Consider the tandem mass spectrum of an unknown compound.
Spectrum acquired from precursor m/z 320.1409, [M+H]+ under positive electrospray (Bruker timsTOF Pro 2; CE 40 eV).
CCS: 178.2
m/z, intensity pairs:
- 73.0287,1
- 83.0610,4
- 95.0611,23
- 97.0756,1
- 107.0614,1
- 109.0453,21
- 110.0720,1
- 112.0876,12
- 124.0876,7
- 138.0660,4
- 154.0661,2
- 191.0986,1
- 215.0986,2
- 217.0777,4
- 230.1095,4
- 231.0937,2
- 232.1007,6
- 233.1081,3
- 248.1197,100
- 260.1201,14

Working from [M+H]+: M = 320.1409 - 1.0073 = 319.1336 Da.
Q: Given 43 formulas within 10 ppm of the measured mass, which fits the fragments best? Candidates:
C9H18FN9OS -0.9 ppm, 100%
C16H18FN3O3 +1.3 ppm, 100%
C10H19FN7O2P +4.5 ppm, 100%
C9H15F2N9O2 +6.1 ppm, 100%
C14H15F2N7 -6.5 ppm, 99%
Fragment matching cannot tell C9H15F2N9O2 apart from C16H18FN3O3; the correct formula is C16H18FN3O3 (+1.3 ppm, RDBE 9).
Subformula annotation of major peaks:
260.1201 C14H15FN3O+, loss of acetic acid (C2H4O2)
248.1197 C13H15FN3O+, loss of C3H4O2
230.1095 C13H13FN3+, loss of C3H6O3
217.0777 C12H10FN2O+, loss of C4H9NO2
138.0660 C6H8N3O+, loss of C10H11FO2
112.0876 C5H10N3+, loss of C11H9FO3
109.0453 C7H6F+, loss of C9H13N3O3; fluorobenzyl
Annotated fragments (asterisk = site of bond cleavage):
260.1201 *Cn1nc(C)c(NC(=O)Cc2cccc(F)c2)c1C
248.1197 *n1nc(C)c(NC(=O)Cc2cccc(F)c2)c1C
138.0660 *C(=O)Nc1c(C)nn(*)c1C
112.0876 *Nc1c(C)nn(*)c1C
Solution: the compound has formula C16H18FN3O3 and SMILES Cc1nn(CCC(=O)O)c(C)c1NC(=O)Cc1cccc(F)c1.
